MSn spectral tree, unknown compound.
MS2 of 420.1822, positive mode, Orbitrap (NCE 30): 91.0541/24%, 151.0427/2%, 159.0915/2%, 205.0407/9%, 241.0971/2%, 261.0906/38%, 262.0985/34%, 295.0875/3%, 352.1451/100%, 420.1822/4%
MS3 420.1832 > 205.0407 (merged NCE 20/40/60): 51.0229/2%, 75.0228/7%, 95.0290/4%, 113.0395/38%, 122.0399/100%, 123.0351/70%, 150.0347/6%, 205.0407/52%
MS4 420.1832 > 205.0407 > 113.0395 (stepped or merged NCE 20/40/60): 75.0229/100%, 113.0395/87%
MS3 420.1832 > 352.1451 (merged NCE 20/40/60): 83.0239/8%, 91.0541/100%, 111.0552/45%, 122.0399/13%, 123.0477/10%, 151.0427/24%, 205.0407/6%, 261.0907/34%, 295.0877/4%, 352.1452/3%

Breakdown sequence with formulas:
C23H23FN5O2+ -(C13H17N3)-> C10H6FN2O2+
C23H23FN5O2+ -(C3H4N2)-> C20H19FN3O2+
Q: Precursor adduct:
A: [M+H]+
Q: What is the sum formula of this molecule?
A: C23H22FN5O2
Q: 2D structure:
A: O=C(NCCCn1ccnc1)c1nn(-c2ccc(F)cc2)cc1OCc1ccccc1
